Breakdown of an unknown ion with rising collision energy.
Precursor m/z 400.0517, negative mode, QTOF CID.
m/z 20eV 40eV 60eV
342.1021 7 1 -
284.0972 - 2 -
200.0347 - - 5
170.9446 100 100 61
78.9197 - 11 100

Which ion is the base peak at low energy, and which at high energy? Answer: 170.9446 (C6H4BrO-) and 78.9197 (Br-), respectively.
adduct: [M+HCOO]-
fragments: 170.9446 C6H4BrO-; 78.9197 Br-
formula: C14H18BrN3O3
smiles: CC(CNC(=O)N1CCNC(=O)C1)Oc1ccccc1Br
name: N-[2-(2-bromophenoxy)propyl]-3-oxopiperazine-1-carboxamide
